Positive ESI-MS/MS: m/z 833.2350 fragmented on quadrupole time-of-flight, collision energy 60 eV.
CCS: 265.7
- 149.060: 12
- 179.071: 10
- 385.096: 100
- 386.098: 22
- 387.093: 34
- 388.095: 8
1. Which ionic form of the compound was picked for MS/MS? [2M+H]+
2. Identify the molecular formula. C21H21ClN2O5
3. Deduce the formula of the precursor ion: C42H43Cl2N4O10+
4. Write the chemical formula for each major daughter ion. 385.096 C20H18ClN2O4+; 179.071 C10H11O3+; 149.060 C9H9O2+
5. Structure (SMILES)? COC(=O)c1cc(CNC(=O)c2ccc(Cl)c(N3CCCC3=O)c2)ccc1OC
